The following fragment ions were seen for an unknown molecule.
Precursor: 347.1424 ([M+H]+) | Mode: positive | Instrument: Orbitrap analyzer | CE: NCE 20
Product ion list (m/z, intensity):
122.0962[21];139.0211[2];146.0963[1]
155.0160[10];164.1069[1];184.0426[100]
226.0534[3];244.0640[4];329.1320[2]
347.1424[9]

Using [M+H]+, the arithmetic 347.1424 - 1.0073 gives 346.1351 Da for M.
Of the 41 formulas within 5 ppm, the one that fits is C18H22N2O3S (0.0 ppm, RDBE 9).
Product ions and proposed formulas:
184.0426 C8H10NO2S+, loss of C10H13NO
155.0160 C7H7O2S+, loss of C11H16N2O
122.0962 C8H12N+, loss of C10H11NO3S
Record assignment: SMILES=Cc1ccc(S(=O)(=O)NCCC(=O)Nc2c(C)cccc2C)cc1; formula=C18H22N2O3S
